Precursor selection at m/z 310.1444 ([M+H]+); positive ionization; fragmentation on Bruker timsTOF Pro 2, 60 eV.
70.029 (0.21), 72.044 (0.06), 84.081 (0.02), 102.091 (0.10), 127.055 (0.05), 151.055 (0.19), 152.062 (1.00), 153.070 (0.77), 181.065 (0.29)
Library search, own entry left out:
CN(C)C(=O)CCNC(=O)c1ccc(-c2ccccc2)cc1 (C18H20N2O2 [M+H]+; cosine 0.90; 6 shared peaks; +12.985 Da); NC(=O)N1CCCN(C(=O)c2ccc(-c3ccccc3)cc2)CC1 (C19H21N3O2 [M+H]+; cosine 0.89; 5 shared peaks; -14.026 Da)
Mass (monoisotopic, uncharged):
309.1365
Candidate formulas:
C19H19NO3 (+2.0 ppm), C17H21F2NS (+2.7 ppm), C9H17F6N5 (-5.5 ppm); 32 CHNOPSFCl formulas within 10 ppm
What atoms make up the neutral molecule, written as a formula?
C19H19NO3
Annotate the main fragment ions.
181.065 C13H9O+, 153.070 C12H9+, 152.062 C12H8+
Substructures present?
amide; benzene ring; morpholine; furan
Which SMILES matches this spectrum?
CC1COCCN1C(=O)Cc1coc2ccc3ccccc3c12
